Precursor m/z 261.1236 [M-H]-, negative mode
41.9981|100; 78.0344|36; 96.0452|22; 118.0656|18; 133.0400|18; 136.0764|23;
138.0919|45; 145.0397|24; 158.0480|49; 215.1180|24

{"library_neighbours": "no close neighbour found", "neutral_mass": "262.1317", "candidate_formulas": "C12H20F2N2S (-2.5 ppm), C7H15FN8O2 (+2.6 ppm), C14H18N2O3 (-3.3 ppm), C14H21ClF2 (+3.4 ppm); 7 CHNOPSFCl formulas within 5 ppm", "formula": "C14H18N2O3", "diagnostic_ions": "41.9981 = cyanate", "groups": "carboxylic acid; amide; pyridine; piperidine", "smiles": "c1ncccc1C(=O)N1CCCC(CCC(=O)O)C1", "instrument": "Orbitrap ID-X", "collision_energy": "NCE 60"}
